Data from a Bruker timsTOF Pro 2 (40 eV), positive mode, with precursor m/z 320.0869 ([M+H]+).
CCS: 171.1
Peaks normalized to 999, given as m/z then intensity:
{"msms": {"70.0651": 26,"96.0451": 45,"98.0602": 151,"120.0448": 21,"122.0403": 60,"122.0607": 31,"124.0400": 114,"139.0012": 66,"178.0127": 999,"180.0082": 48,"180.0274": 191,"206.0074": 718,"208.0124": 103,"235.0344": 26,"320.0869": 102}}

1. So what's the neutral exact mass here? 319.0791
2. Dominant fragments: 206.0074 C10H5FNOS+, 180.0274 C9H7FNS+, 178.0127 C9H5FNS+, 124.0400 C6H6NO2+, 98.0602 C5H8NO+
3. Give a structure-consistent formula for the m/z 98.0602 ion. C5H8NO+
4. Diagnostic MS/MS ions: 70.0651 = pyrrolinium (proline/pyrrolidine immonium)
5. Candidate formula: C15H14FN3O2S
6. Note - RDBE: 10
7. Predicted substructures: amide; benzene ring; pyrrolidine; thiazole; aryl fluoride
8. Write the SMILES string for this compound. NC(=O)C1CCN(C(=O)c2cnc(-c3ccccc3F)s2)C1
9. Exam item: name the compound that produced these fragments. 1-[2-(2-fluorophenyl)-1,3-thiazole-5-carbonyl]pyrrolidine-3-carboxamide
